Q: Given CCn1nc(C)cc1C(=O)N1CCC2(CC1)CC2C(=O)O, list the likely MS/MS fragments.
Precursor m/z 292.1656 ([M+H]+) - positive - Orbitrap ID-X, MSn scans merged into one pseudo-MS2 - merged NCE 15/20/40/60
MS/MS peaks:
Small: 274.1551 [C15H20N3O2+], 246.1239 [C13H16N3O2+], 178.0974 [C9H12N3O+], 95.0488 [C6H7O+], 93.0695 [C7H9+], 91.0538 [C7H7+], 53.0384 [C4H5+]
Medium: 137.0707 [C7H9N2O+]
Large: 292.1657 [C15H22N3O3+], 127.0498, 109.0393 [C5H5N2O+]
